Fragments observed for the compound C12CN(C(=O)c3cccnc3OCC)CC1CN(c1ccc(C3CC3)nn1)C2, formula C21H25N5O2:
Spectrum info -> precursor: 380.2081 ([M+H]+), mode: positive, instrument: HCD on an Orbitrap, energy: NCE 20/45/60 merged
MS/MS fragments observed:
[(112.039, 4); (121.076, 4) C7H9N2+; (122.024, 32) C6H4NO2+; (122.060, 5) C7H8NO+; (140.034, 18); (150.055, 34) C8H8NO2+; (168.066, 2); (231.161, 54) C13H19N4+; (259.192, 11); (352.176, 14) C19H22N5O2+; (380.208, 100) C21H26N5O2+]
